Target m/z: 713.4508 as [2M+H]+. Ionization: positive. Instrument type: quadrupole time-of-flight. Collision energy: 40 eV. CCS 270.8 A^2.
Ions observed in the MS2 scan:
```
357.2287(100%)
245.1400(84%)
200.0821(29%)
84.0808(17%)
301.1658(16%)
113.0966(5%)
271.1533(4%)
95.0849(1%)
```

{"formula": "C20H28N4O2", "fragments": "357.2287 C20H29N4O2+; 301.1658 C16H21N4O2+; 245.1400 C13H17N4O+; 200.0821 C11H10N3O+; 113.0966 C7H13O+; 84.0808 C5H10N+", "rdbe": "9", "groups": "amide; aniline nitrogen; benzene ring; pyrazole", "smiles": "CCN(C(=O)c1cccc(Nc2cnn(C)c2)c1)C1CCOC(C)(C)C1"}
